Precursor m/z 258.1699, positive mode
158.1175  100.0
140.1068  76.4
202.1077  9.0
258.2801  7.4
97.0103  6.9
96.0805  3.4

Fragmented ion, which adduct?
[M+H]+
Candidate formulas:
C13H23NO4 (-0.3 ppm), C14H24FNS (+5.0 ppm)
State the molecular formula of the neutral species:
C13H23NO4
Assigned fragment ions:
202.1077 C9H16NO4+; 158.1175 C8H16NO2+; 140.1068 C8H14NO+; 96.0805 C6H10N+
Rings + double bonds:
3
Moieties:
carboxylic acid; carbamate; piperidine
Structural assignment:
CC(C)(C)OC(=O)N1CCCC(CCC(=O)O)C1
Which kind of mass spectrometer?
Orbitrap ID-X
Collision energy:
NCE 20%
